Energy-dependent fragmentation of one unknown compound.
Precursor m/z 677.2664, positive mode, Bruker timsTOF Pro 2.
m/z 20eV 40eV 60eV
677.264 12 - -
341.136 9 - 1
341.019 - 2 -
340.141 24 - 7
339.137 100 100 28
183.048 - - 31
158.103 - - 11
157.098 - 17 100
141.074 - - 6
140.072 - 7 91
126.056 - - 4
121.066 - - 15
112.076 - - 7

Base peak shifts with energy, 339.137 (C16H23N2O4S+) first, then 157.098 (C7H13N2O2+) at the top of the ramp.
adduct	[2M+H]+
fragments	339.137 C16H23N2O4S+, 183.048 C9H11O2S+, 157.098 C7H13N2O2+, 140.072 C7H10NO2+
formula	C16H22N2O4S
smiles	CC(NC(=O)C1CCN(C)C(=O)C1)c1ccc(S(C)(=O)=O)cc1
